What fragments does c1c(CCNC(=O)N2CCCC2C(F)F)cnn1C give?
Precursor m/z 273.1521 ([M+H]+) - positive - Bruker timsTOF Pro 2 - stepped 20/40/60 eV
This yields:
strong (>30%): 148.058 [C6H8F2NO+] 273.152 [C12H19F2N4O+] 109.077
medium (5-30%): 152.083 [C7H10N3O+] 122.078 [C5H10F2N+] 85.045 [C5H6F+] 77.020 [C3H3F2+]
weak (<5%): 105.052 [C5H7F2+]
